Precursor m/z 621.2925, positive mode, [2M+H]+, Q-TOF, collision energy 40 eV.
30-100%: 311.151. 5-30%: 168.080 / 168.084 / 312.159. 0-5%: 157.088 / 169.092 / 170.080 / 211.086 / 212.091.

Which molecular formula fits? C17H18N4O2. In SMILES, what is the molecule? O=C1CN(C(=O)NCc2ccc(-c3cccnc3)cc2)CCN1.
